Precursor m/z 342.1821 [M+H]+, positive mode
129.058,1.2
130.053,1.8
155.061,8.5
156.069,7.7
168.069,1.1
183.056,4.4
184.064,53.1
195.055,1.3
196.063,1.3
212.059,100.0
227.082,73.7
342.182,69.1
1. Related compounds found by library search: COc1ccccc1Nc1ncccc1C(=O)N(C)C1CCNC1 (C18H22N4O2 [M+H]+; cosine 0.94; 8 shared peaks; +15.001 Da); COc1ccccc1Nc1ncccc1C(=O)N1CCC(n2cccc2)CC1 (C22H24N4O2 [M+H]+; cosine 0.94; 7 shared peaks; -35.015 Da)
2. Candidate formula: C19H23N3O3
3. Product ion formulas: 227.082 C13H11N2O2+, 212.059 C12H8N2O2+, 184.064 C11H8N2O+, 156.069 C10H8N2+, 155.061 C10H7N2+
4. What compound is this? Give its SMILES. COc1ccccc1Nc1ncccc1C(=O)NC(C)C1CCCO1
5. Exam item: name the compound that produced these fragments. 2-[(2-methoxyphenyl)amino]-N-[1-(oxolan-2-yl)ethyl]pyridine-3-carboxamide
6. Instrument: Bruker timsTOF Pro 2
7. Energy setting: stepped 20/40/60 eV
8. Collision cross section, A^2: 187.3
